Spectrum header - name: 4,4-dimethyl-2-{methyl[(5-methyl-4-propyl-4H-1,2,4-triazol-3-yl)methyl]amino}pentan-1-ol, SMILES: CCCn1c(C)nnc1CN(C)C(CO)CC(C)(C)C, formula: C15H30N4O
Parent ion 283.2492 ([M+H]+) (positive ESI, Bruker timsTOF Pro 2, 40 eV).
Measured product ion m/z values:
MZ = np.array([158.1545,126.1032,84.0564,97.1019,69.0709])
relInt = np.array([1.00,0.37,0.24,0.10,0.02])
assignment = ["C9H20NO+","C6H12N3+","C3H6N3+","C7H13+","C5H9+"]
